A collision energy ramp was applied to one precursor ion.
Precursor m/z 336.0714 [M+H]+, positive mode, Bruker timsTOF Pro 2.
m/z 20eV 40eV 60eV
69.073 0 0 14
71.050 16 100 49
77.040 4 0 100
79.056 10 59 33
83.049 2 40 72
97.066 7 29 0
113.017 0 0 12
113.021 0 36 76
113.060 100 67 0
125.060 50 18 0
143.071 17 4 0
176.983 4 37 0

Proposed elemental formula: C13H15F2NO5S
Structure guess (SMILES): O=C(O)CC1(NS(=O)(=O)c2ccc(F)c(F)c2)CCOCC1
